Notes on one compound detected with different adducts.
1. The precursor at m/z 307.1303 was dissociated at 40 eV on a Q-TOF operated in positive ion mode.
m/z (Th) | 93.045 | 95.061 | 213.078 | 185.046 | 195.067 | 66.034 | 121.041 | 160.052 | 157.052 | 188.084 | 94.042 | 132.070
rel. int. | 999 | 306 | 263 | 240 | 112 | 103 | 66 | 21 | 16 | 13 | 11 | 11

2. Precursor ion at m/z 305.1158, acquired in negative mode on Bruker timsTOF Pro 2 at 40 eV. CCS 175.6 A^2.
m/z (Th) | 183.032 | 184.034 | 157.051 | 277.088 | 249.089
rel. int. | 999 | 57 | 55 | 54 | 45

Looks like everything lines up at 306.1230 from 307.1303 as [M+H]+, 306.1231 from 305.1158 as [M-H]- neutral.
formula	C16H14N6O
fragments	from the [M+H]+ precursor, 213.078 C11H9N4O+, 195.067 C11H7N4+, 185.046 C9H5N4O+, 95.061 C5H7N2+, 93.045 C5H5N2+
smiles	CCn1c(NC(=O)c2cnc(C)cn2)nc2cc(C#N)ccc21
